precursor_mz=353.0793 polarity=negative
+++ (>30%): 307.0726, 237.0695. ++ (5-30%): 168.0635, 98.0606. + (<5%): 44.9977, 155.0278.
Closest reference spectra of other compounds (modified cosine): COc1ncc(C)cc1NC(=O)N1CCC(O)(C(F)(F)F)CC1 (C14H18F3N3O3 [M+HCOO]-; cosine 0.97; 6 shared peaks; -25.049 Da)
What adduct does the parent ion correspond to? [M+HCOO]-
Determine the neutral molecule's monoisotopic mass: 308.0806
Predicted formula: C12H15F3N2O2S
Groups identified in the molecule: alcohol, urea, piperidine, thiophene, trifluoromethyl
What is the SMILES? Cc1cscc1NC(=O)N1CCC(O)(C(F)(F)F)CC1
Instrument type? Orbitrap ID-X
Which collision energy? 20% (normalized)
